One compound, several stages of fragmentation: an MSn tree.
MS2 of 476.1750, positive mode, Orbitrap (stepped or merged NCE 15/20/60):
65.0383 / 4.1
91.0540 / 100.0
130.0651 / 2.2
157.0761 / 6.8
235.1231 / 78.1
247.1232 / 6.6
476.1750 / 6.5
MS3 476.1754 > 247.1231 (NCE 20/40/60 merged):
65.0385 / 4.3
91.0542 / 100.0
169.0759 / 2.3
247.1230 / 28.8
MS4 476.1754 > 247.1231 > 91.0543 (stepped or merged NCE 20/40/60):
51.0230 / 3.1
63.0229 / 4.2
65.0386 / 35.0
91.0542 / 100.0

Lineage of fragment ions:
C25H26N5O3S+ -(C8H11N3O3S)-> C17H15N2+ -(C10H8N2)-> C7H7+
1. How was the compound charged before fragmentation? [M+H]+
2. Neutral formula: C25H25N5O3S
3. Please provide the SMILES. NS(=O)(=O)c1cccc(CNC(=O)NCc2cn(Cc3ccccc3)nc2-c2ccccc2)c1
